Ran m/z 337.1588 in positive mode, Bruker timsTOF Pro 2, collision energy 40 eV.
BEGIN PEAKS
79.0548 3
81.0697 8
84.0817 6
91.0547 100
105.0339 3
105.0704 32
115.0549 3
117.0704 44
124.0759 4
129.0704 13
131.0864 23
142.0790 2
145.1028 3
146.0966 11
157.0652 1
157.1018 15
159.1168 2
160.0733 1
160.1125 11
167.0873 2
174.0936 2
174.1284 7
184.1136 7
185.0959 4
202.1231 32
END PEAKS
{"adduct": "[M+H]+", "formula": "C17H24N2O3S", "precursor_ion": "C17H25N2O3S+", "diagnostic_ions": "91.0547 = benzyl/tropylium", "smiles": "O=C(NC1CCS(=O)(=O)C1)N1CCCC(c2ccccc2)CC1"}
